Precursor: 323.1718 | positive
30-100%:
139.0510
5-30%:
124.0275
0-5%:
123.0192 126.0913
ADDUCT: [M+H]+
FORMULA: C15H22N4O4
GROUPS: amide, methoxy, pyrrolidine, pyrazole
SMILES: CNC(=O)C12CCOCC1CN(C(=O)c1cnn(C)c1OC)C2
NAME: (3aR,7aR)-2-(5-methoxy-1-methyl-1H-pyrazole-4-carbonyl)-N-methyl-octahydropyrano[3,4-c]pyrrole-7a-carboxamide
INSTRUMENT: Bruker timsTOF Pro 2
COLLISION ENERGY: 40 eV
CCS: 173.9
